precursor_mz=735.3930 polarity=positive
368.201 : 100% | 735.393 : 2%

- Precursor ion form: [2M+H]+
- Molecular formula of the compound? C18H29N3O3S
- MS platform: Bruker timsTOF Pro 2
- CE: 20 eV
- CCS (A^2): 266.1
